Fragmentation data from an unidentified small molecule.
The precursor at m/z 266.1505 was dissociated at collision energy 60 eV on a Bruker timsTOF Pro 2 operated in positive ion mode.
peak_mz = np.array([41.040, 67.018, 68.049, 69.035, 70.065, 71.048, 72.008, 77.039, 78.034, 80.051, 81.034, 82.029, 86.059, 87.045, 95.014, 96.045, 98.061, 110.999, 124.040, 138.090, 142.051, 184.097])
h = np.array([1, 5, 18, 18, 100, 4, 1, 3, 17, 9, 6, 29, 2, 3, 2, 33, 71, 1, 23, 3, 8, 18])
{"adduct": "[M+H]+", "formula": "C13H19N3O3", "smiles": "C(=O)(CCCn1ccnc1C)N1CCC(C(=O)O)C1", "name": "1-[4-(2-methyl-1H-imidazol-1-yl)butanoyl]pyrrolidine-3-carboxylic acid"}
